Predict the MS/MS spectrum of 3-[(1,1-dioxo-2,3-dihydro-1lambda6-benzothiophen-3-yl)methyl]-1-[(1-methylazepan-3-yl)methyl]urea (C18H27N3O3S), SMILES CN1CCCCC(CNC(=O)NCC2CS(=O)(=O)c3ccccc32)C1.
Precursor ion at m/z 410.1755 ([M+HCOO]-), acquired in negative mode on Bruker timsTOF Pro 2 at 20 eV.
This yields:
132.0817 : 8%
179.0175 : 60%
184.1456 : 8%
300.2115 : 6%
364.1705 : 100%
410.1757 : 43%
CCS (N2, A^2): 213.0
